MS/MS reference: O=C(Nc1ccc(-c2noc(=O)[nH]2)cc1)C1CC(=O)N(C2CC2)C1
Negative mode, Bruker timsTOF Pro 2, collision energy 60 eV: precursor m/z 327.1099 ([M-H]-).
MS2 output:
ABUNDANT, 30-100%	105.0456 [C6H5N2-]; 133.0411 [C7H5N2O-]; 185.0355; 187.0515
LESS ABUNDANT, 5-30%	81.0340 [C5H5O-]; 94.0301 [C5H4NO-]; 104.0378 [C6H4N2-]; 131.0490 [C9H7O-]
